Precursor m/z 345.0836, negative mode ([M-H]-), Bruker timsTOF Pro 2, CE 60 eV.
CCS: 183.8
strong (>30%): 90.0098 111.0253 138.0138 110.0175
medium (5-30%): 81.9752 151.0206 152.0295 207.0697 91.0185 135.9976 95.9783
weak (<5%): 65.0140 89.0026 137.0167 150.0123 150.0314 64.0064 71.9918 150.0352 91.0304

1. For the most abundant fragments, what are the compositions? 151.0206 C8H4FO2-, 111.0253 C6H4FO-, 91.0185 C6H3O-
2. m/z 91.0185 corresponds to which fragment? C6H3O-
3. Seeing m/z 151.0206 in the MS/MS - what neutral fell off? C8H10N4S
4. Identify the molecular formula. C16H15FN4O2S
5. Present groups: amide; phenol; aniline nitrogen; nitrile; benzene ring; piperazine; aryl fluoride
6. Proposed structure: Cc1nsc(N2CCN(C(=O)c3ccc(O)cc3F)CC2)c1C#N
